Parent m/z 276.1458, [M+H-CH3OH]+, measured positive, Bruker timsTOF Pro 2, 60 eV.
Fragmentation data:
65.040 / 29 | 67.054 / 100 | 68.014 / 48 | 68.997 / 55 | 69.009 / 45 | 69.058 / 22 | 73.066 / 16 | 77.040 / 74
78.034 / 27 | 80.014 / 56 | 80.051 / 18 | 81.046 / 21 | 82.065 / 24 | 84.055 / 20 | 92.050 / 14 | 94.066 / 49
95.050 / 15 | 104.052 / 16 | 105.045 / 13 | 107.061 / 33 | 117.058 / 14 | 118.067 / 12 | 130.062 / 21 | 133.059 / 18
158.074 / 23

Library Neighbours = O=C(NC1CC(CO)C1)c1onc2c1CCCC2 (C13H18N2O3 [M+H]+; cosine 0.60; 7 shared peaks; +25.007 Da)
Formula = C14H21N5O3
Precursor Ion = C13H18N5O2+
Fragments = 107.061 C6H7N2+; 69.009 C2HN2O+; 67.054 C5H7+
Smiles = CCC(O)Cn1cc(-c2nc(C3(OC)CCCC3)no2)nn1
Name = 1-{4-[3-(1-methoxycyclopentyl)-1,2,4-oxadiazol-5-yl]-1H-1,2,3-triazol-1-yl}butan-2-ol
